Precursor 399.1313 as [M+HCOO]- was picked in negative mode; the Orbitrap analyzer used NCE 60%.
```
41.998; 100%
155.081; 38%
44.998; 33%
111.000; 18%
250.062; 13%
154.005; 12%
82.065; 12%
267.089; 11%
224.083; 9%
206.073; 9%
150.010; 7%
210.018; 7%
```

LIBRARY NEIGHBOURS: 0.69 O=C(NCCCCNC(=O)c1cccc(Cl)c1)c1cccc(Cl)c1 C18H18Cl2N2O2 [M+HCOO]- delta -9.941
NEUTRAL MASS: 354.1346
FORMULA: C17H23ClN2O4
FRAGMENTS: 250.062 C13H13ClNO2-; 155.081 C7H11N2O2-; 111.000 C6H4Cl-; 44.998 CHO2-; 41.998 CNO-
GROUPS: ester, amide, methoxy, benzene ring, aryl chloride
SMILES: COC(=O)CCNC(=O)C(CC(C)C)NC(=O)c1ccc(Cl)cc1
